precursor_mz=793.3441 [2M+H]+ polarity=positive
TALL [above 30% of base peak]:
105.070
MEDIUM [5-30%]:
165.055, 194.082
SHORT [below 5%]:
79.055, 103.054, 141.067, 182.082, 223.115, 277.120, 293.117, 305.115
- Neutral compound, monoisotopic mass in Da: 396.1685
- Identify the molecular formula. C22H24N2O5
- Propose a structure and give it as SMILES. Cc1ccc(CN2C(=O)CCC2C(=O)NCc2cccc(OCC(=O)O)c2)cc1
- MS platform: Bruker timsTOF Pro 2
- Which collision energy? 60 eV
- Collision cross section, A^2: 274.9
